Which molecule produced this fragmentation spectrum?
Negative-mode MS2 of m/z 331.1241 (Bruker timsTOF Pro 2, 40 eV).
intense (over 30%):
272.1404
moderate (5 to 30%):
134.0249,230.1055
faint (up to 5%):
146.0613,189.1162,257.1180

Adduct [M-H]- -> M = 331.1241 + 1.0073 = 332.1314 Da
Candidates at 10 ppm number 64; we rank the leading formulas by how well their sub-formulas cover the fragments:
C9H20N10S2 0.0 ppm, 100%
C13H21FN4O3S -1.4 ppm, 100%
C16H20N4O2S +2.0 ppm, 100%
C11H21ClN8S +4.6 ppm, 100%
Coverage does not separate C16H20N4O2S from C9H20N10S2; the formula is C16H20N4O2S (+2.0 ppm, RDBE 9).
Peak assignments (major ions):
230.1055 C13H14N2O2-, loss of C3H5N2S
146.0613 C9H8NO-, loss of C7H11N3OS
Verdict: COc1ccc(C2CCCCCN2C(=O)Nc2nncs2)cc1 (formula C16H20N4O2S).
